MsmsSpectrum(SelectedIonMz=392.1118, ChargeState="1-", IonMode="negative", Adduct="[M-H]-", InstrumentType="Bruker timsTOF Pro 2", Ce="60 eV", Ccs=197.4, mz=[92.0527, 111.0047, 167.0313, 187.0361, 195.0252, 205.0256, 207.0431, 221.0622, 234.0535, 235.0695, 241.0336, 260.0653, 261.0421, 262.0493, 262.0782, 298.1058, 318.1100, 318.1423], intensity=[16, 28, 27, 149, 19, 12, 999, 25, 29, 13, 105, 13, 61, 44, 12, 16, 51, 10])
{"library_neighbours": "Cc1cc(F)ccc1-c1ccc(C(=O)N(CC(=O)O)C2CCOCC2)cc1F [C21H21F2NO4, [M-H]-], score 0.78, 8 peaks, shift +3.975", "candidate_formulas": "C20H18F3NO4 (+0.7 ppm), C14H29ClFNO4S2 (-5.0 ppm), C23H15N5O2 (-8.9 ppm); 140 CHNOPSFCl formulas within 10 ppm", "formula": "C20H18F3NO4", "smiles": "O=C(O)CN(C(=O)c1ccc(-c2cc(F)c(F)c(F)c2)cc1)C1CCOCC1"}
